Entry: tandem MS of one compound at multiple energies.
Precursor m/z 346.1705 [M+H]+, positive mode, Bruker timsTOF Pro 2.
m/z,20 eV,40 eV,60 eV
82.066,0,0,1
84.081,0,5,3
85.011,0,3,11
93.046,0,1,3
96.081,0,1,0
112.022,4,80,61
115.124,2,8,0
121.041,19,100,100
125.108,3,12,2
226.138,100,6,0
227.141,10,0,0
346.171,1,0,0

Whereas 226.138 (C11H20N3S+) is the most intense fragment under gentle conditions, 121.041 (C6H5N2O+) prevails under harsh ones.
Fragments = 226.138 C11H20N3S+, 125.108 C7H13N2+, 121.041 C6H5N2O+, 112.022 C5H6NS+
Formula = C17H23N5OS
Smiles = Cc1ncsc1CN(C)CC1CCN(C(=O)Nc2ccncc2)C1
Name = 3-({methyl[(4-methyl-1,3-thiazol-5-yl)methyl]amino}methyl)-N-(pyridin-4-yl)pyrrolidine-1-carboxamide
